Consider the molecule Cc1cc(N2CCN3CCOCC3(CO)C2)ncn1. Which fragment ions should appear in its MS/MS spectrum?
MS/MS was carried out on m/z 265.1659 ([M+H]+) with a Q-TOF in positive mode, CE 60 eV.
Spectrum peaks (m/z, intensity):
122.072  100 C6H8N3+
134.072  35 C7H8N3+
94.053  33 C5H6N2+
95.060  31 C5H7N2+
109.077  23 C6H9N2+
136.087  22 C7H10N3+
92.050  20 C6H6N+
108.068  18 C6H8N2+
110.071  12 C5H8N3+
82.065  10 C5H8N+
112.076  10 C6H10NO+
80.050  9 C5H6N+
111.069  7
109.064  7 C7H9O+
107.060  7 C6H7N2+
124.086  7 C6H10N3+
94.065  7 C6H8N+
83.060  6 C4H7N2+
150.103  6 C8H12N3+
148.086  6 C8H10N3+
Ion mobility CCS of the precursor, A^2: 159.2
